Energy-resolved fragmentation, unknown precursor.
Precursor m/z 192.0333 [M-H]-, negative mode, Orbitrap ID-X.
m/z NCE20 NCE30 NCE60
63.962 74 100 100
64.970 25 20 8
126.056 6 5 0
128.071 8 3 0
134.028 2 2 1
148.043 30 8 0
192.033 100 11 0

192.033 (C6H10NO4S-) rules the low-energy spectrum, and 63.962 (O2S-) rules the high-energy one.
Fragment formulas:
148.043 C5H10NO2S-; 64.970 HO2S-; 63.962 O2S-
Molecular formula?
C6H11NO4S
Assigned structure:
N1(CC(=O)O)CCCCS1(=O)=O
